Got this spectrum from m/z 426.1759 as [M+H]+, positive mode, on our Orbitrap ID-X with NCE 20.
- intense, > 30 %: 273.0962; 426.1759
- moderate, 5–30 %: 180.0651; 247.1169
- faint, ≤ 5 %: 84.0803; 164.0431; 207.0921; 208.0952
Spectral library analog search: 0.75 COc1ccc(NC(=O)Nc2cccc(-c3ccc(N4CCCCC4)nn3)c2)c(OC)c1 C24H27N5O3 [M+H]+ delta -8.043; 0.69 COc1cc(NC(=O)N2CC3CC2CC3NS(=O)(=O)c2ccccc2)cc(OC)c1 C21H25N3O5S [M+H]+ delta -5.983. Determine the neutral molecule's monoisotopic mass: 425.1675. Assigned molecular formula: C19H22F3N5O3. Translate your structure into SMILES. COc1ccc(NC(=O)N2CCC(Nc3cc(C(F)(F)F)ncn3)CC2)cc1OC.
